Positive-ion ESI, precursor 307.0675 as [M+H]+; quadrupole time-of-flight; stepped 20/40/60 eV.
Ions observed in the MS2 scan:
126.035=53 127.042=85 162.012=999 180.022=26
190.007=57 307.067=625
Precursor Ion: C15H16ClN2OS+
Formula: C15H15ClN2OS
Rdbe: 9
Groups: amide; thioether; benzene ring; pyridine; aryl chloride
Name: 7-chloro-2-(1,4-thiazepane-4-carbonyl)quinoline
Smiles: O=C(c1ccc2ccc(Cl)cc2n1)N1CCCSCC1
